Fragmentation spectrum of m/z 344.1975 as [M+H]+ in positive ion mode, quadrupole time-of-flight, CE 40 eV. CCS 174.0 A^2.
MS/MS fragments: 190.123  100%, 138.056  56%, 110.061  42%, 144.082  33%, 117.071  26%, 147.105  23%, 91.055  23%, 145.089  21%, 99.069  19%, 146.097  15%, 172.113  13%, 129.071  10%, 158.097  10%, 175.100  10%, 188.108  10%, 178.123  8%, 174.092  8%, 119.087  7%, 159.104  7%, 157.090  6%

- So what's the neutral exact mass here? 343.1896
- Deduce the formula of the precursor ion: C19H26N3O3+
- Note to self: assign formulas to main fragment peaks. 190.123 C12H16NO+; 147.105 C10H13N+; 145.089 C10H11N+; 144.082 C10H10N+; 138.056 C7H8NO2+; 117.071 C9H9+; 110.061 C6H8NO+; 91.055 C7H7+
- Substructure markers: 91.055 = benzyl/tropylium
- State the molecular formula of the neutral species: C19H25N3O3
- DBE: 9
- Give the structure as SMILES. Cc1noc(C)c1CC(=O)NCC1OCCN(C)C1c1ccccc1
